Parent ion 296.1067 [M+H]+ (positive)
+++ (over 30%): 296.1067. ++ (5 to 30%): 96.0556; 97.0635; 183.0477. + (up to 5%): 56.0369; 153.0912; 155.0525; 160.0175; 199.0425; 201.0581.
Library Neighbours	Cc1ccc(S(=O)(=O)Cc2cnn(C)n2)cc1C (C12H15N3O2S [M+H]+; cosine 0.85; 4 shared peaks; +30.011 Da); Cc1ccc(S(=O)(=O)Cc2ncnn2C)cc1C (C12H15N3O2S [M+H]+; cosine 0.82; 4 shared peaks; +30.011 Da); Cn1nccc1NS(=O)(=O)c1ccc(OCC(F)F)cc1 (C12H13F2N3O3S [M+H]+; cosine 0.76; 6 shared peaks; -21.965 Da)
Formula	C13H17N3O3S
Smiles	COc1cc(C)c(S(=O)(=O)Nc2cn[nH]c2C)cc1C
Instrument	Orbitrap ID-X
Collision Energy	NCE 20
